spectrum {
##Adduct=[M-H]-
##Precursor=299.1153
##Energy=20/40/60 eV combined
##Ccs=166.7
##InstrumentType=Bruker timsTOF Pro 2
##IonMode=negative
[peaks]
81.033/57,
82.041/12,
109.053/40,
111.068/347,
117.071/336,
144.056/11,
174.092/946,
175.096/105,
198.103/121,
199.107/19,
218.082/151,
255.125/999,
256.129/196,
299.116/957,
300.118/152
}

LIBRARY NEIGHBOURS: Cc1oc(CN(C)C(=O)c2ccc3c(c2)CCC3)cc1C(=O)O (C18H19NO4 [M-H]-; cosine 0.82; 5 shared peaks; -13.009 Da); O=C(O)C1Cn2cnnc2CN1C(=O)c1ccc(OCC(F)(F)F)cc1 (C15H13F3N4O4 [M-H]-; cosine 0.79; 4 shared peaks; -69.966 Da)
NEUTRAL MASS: 300.1222
CANDIDATE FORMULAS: C14H24Cl2F2 (+0.9 ppm), C15H16N4O3 (+1.1 ppm), C8H22ClN6O2P (-1.5 ppm), C12H20ClF3N2O (+3.2 ppm), C13H15F3N4O (+9.3 ppm); 35 CHNOPSFCl formulas within 10 ppm
FORMULA: C15H16N4O3
FRAGMENTS: 255.125 C14H15N4O-; 218.082 C12H12NO3-; 174.092 C11H12NO-; 117.071 C9H9-; 111.068 C4H7N4-; 109.053 C4H5N4-; 81.033 C5H5O-
NEUTRAL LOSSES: CO2 (carbon dioxide) to 255.125
SMILES: CN(Cc1nnc[nH]1)C(=O)C1(C)Cc2ccccc2C(=O)O1
